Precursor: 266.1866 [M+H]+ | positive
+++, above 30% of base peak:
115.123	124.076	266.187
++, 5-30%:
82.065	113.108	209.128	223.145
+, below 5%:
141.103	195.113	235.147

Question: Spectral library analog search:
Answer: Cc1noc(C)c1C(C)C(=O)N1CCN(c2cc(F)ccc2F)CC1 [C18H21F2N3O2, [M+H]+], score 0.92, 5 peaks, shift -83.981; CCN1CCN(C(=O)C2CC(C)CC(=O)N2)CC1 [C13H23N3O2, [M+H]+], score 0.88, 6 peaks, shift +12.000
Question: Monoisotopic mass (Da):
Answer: 265.1790
Question: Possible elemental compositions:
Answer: C14H23N3O2 (+1.1 ppm), C7H23N9S (-1.5 ppm), C13H28ClNO2 (-5.8 ppm); 7 CHNOPSFCl formulas within 10 ppm
Question: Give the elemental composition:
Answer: C14H23N3O2
Question: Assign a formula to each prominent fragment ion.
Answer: 124.076 C7H10NO+, 115.123 C6H15N2+, 113.108 C6H13N2+
Question: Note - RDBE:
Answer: 5
Question: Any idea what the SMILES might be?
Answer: Cc1noc(C)c1C(C)C(=O)N1CCN(C)CC1C
Question: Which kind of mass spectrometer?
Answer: Bruker timsTOF Pro 2
Question: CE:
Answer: 20 eV
Question: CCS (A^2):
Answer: 156.6
